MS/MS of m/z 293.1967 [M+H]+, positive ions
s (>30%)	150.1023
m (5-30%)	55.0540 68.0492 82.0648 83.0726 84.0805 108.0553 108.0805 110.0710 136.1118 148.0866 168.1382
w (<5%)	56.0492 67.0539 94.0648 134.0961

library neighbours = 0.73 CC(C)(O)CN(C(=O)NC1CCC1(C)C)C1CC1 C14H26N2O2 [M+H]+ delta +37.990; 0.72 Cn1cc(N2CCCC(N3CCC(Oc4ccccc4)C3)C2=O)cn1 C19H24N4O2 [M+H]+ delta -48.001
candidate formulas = C15H32OS2 (-0.1 ppm), C15H24N4O2 (-1.7 ppm), C14H28O6 (+2.9 ppm), C8H21FN10O (+3.6 ppm), C8H24N10S (-4.1 ppm); 6 CHNOPSFCl formulas within 5 ppm
formula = C15H24N4O2
name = 3-methoxy-1'-(1-methyl-1H-pyrazol-4-yl)-[1,3'-bipiperidin]-2'-one
smiles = C1CCC(OC)CN1C1CCCN(c2cnn(C)c2)C1=O
instrument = Orbitrap ID-X
collision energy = 60% (normalized)
